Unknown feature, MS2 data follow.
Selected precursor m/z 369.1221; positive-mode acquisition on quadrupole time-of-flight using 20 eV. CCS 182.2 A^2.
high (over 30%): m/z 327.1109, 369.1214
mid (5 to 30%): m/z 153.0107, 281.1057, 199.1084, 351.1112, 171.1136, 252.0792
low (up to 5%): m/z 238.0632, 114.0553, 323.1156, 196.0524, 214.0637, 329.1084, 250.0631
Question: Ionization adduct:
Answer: [M+H]+
Question: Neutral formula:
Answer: C17H21ClN2O5
Question: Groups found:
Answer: carboxylic acid; amide; benzene ring; morpholine; aryl chloride
Question: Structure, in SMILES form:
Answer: CC(=O)N(CC(=O)O)CC1CN(C(=O)c2cccc(Cl)c2C)CCO1
